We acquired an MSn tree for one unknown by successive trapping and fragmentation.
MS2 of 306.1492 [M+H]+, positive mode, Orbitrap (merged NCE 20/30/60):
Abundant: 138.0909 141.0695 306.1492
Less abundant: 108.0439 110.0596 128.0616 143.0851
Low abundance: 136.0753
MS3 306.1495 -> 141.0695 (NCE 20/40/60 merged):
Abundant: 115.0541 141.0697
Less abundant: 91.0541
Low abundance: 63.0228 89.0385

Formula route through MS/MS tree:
C20H20NO2+ -(C9H11NO2)-> C11H9+
Question: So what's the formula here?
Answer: C20H19NO2
Question: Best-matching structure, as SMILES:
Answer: CCOc1ccc(NC(=O)Cc2cccc3ccccc23)cc1
